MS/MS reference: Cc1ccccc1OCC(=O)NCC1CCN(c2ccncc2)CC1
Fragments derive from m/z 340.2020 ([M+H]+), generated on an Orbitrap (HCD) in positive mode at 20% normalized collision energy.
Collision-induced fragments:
High: 340.202. Mid: 231.149. Low: 98.096.
